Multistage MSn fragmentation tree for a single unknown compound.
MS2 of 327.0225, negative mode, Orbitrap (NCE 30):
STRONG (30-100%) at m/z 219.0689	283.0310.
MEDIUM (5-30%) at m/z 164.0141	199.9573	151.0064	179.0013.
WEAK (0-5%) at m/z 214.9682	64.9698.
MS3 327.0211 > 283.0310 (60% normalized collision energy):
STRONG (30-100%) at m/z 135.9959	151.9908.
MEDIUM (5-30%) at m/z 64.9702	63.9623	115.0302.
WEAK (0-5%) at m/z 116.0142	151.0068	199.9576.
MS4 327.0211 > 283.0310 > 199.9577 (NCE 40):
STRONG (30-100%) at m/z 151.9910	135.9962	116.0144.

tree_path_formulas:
C13H12ClN2O4S- -(CO2)-> C12H12ClN2O2S- -(C5H9N)-> C7H3ClNO2S-
{"adduct": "[M-H]-", "formula": "C13H13ClN2O4S", "smiles": "CC1CN(S(=O)(=O)c2ccc(C#N)c(Cl)c2)CC1C(=O)O", "name": "rac-(3R,4R)-1-(3-chloro-4-cyanobenzenesulfonyl)-4-methylpyrrolidine-3-carboxylic acid"}
